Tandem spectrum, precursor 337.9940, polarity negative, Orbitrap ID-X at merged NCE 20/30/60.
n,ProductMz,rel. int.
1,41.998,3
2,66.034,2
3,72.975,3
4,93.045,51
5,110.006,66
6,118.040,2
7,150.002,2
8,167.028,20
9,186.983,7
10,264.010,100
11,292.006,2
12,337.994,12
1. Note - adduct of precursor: [M-H]-
2. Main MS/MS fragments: 186.983 C7H5Cl2N2-, 167.028 C7H7N2OS-, 110.006 C5H4NS-, 72.975 C2HOS-, 41.998 CNO-
3. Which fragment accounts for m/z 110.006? C5H4NS-
4. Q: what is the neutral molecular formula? C14H11Cl2N3OS
5. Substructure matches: amide, thioether, benzene ring, pyridine, aryl chloride
6. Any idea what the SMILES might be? Clc1ccc(C=NNC(=O)CSc2ccccn2)cc1Cl
